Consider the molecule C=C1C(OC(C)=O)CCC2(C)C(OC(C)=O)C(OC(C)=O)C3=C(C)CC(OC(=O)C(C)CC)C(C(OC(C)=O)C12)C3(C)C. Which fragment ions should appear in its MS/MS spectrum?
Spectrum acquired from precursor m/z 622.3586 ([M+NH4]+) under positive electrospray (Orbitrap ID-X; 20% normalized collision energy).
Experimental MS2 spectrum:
|mass|Height|Ion|
|---|---|---|
|263.1798|999||
|281.1906|757||
|161.0964|351|C11H13O+|
|323.2013|325||
|383.2224|228|C24H31O4+|
|133.1014|227|C10H13+|
|341.2117|148|C22H29O3+|
|221.1330|123||
|253.1955|86||
|443.2431|84|C26H35O6+|
|207.1175|80||
|173.1330|75|C13H17+|
